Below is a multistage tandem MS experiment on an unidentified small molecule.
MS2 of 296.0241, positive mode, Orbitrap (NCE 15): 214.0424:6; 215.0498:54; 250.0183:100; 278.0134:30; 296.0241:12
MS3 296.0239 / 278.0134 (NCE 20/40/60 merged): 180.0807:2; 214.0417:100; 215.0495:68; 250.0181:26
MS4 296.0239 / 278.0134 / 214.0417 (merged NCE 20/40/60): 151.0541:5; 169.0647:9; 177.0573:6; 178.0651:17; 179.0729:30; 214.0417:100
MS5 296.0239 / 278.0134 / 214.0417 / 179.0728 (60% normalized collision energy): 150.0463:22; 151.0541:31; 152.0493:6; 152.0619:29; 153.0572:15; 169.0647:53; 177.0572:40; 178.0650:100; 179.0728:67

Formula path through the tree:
C14H12Cl2NO2+, minus H2O gives C14H10Cl2NO+, minus CHClO gives C13H9ClN+, minus Cl gives C13H9N+
adduct: [M+H]+
formula: C14H11Cl2NO2
smiles: O=C(O)Cc1ccccc1Nc1c(Cl)cccc1Cl
name: diclofenac
